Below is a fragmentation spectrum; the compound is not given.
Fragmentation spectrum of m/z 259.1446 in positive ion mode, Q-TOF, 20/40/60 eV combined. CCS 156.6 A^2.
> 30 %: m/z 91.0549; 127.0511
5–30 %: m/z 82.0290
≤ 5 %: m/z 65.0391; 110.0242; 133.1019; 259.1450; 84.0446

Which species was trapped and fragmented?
[M+H]+
Parent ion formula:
C15H19N2O2+
Chemical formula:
C15H18N2O2
Notes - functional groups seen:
amide; benzene ring
Top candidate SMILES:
Cc1cc(C(=O)NC(C)CCc2ccccc2)on1
